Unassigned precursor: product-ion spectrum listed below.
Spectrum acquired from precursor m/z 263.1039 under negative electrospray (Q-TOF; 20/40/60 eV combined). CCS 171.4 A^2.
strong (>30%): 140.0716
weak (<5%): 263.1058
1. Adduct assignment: [M-H]-
2. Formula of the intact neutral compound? C13H16N2O4
3. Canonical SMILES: Cc1cc(CC(=O)N2C3CCC2C(C(=O)O)C3)no1
